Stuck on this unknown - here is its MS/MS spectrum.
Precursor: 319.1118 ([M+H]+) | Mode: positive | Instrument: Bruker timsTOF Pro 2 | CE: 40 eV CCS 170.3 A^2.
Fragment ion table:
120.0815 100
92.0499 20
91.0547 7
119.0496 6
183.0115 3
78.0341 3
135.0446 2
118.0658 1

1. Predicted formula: C16H18N2O3S
2. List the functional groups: sulfonamide; benzene ring; pyridine
3. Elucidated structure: O=S(=O)(NC(CC)c1ccccn1)c1cccc2c1OCC2
